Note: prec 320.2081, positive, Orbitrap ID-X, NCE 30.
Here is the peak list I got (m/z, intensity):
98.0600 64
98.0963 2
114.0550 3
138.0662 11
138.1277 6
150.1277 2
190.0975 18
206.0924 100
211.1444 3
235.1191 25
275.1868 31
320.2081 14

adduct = [M+H]+
neutral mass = 319.2008
precursor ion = C16H26N5O2+
fragments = 275.1868 C15H23N4O+; 235.1191 C11H15N4O2+; 206.0924 C10H12N3O2+; 190.0975 C10H12N3O+; 138.1277 C9H16N+; 138.0662 C6H8N3O+; 98.0600 C5H8NO+
neutral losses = CH3NO (formamide (or NH3 + CO)) to 275.1868, C5H11N (piperidine) to 235.1191
formula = C16H25N5O2
rdbe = 7
smiles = Cc1cc(=O)nc(N2CCC(C(N)=O)(N3CCCCC3)CC2)[nH]1
